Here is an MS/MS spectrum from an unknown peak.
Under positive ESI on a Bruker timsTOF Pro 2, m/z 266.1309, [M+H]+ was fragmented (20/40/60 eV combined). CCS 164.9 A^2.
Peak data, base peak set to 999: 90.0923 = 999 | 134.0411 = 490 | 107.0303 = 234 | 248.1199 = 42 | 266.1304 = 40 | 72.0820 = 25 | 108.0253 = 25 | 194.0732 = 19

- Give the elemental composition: C13H16FN3O2
- Translate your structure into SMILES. CCC(CO)NC(=O)NCc1cc(C#N)ccc1F
